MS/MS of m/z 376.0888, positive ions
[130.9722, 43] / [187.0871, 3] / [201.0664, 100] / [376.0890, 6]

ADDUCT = [M+H]+
FORMULA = C18H18ClN3O2S
FRAGMENTS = 201.0664 C11H9N2O2+; 130.9722 C5H4ClS+
SMILES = n1(C2CC2)c(=O)[nH]c2ccc(C(=O)N(CC)Cc3ccc(Cl)s3)cc21
NAME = N-[(5-chlorothiophen-2-yl)methyl]-3-cyclopropyl-N-ethyl-2-oxo-2,3-dihydro-1H-1,3-benzodiazole-5-carboxamide
INSTRUMENT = Bruker timsTOF Pro 2
COLLISION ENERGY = 20 eV
CCS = 189.9
